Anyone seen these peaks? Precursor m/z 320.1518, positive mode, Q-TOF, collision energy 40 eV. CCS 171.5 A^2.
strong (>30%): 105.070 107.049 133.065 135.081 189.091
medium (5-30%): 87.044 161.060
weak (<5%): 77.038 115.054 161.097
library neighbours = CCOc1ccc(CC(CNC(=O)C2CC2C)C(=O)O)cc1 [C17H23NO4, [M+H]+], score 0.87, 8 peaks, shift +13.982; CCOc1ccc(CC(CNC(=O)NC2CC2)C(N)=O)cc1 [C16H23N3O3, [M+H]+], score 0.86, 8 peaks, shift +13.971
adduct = [M+H-NH3]+
neutral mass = 336.1685
candidate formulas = C17H25ClN4O (-1.8 ppm), C10H24F4N6S (-2.5 ppm), C14H25FN2O6 (+4.2 ppm), C17H24N2O5 (+7.6 ppm); 38 CHNOPSFCl formulas within 10 ppm
formula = C17H24N2O5
diagnostic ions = 107.049 = hydroxybenzyl; 77.038 = phenyl
rdbe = 7
name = 3-[(1,4-dioxan-2-yl)formamido]-2-[(4-ethoxyphenyl)methyl]propanamide
smiles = CCOc1ccc(CC(CNC(=O)C2COCCO2)C(N)=O)cc1
